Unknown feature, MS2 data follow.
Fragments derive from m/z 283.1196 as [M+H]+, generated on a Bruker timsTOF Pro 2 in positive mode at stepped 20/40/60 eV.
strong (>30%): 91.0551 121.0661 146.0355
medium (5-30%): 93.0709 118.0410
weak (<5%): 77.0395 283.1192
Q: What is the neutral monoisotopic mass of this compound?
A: 282.1117
Q: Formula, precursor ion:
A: C15H15N4O2+
Q: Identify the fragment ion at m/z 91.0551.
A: C7H7+
Q: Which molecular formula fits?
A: C15H14N4O2
Q: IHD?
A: 11
Q: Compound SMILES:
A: COc1ccccc1CNC(=O)c1cnn2cccnc12
Q: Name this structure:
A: N-[(2-methoxyphenyl)methyl]pyrazolo[1,5-a]pyrimidine-3-carboxamide
